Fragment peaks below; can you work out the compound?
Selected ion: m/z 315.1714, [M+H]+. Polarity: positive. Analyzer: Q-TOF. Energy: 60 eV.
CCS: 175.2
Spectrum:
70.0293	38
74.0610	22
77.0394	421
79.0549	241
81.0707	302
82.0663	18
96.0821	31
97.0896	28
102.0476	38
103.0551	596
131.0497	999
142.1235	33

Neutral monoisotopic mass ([M+H]+): 315.1714 - 1.0073 = 314.1641 Da
Of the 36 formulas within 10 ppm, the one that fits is C18H22N2O3 (+3.4 ppm, RDBE 9).
Fragment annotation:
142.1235 C8H16NO+, loss of C10H7NO2
131.0497 C9H7O+, loss of C9H16N2O2
103.0551 C8H7+, loss of C10H16N2O3
102.0476 C8H6+, loss of C10H17N2O3
96.0821 C6H10N+, loss of C12H13NO3
81.0707 C6H9+, loss of C12H14N2O3
79.0549 C6H7+, loss of C12H16N2O3
77.0394 C6H5+, loss of C12H18N2O3; phenyl
70.0293 C3H4NO+, loss of C15H19NO2
Portions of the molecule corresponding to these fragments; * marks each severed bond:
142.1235 *N1CCOC2(CCCC2)C1
131.0497 *Cc1coc2ccccc12
81.0707 *CC1(*)CCCC1
79.0549 *CC1(*)CCCC1
Structure: O=C(NCc1coc2ccccc12)N1CCOC2(CCCC2)C1 (C18H22N2O3).
